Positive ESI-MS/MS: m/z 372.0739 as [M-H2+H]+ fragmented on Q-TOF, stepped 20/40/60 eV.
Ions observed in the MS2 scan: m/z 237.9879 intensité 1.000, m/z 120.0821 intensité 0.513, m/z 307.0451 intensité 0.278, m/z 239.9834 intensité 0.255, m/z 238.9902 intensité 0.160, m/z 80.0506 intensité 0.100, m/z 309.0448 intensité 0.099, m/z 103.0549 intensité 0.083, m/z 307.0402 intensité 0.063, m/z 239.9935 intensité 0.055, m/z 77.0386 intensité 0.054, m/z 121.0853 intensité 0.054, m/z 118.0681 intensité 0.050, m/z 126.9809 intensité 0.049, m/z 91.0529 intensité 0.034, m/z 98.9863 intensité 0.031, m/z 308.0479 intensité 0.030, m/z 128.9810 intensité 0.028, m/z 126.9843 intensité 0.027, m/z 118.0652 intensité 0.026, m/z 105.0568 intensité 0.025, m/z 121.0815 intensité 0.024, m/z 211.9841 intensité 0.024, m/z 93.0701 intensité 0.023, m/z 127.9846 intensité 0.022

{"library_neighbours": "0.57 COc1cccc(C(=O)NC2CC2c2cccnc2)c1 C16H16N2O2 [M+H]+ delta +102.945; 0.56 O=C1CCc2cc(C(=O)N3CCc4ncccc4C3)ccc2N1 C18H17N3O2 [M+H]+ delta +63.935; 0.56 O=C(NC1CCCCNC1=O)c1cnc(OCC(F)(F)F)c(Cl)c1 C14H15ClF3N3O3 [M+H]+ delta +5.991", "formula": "C16H15ClF3N3O2", "precursor_ion": "C16H14ClF3N3O2+", "fragments": "307.0451 C12H11ClF3N2O2+, 237.9879 C8H4ClF3NO2+, 126.9809 C5H2ClNO+, 91.0529 C7H7+, 77.0386 C6H5+", "smiles": "O=C(c1cnc(OCC(F)(F)F)c(Cl)c1)N1CCCC1c1ccc[nH]1"}
